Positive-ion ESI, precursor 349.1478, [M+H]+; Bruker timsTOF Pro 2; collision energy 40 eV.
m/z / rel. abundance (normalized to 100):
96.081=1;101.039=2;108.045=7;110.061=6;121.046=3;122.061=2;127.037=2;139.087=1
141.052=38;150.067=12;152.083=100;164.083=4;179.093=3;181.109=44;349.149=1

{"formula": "C17H18F2N4O2", "name": "1-[3-(2-amino-6-hydroxypyrimidin-4-yl)pyrrolidin-1-yl]-3-(2,3-difluorophenyl)propan-1-one", "smiles": "c1(N)nc(O)cc(C2CCN(C(=O)CCc3cccc(F)c3F)C2)n1"}
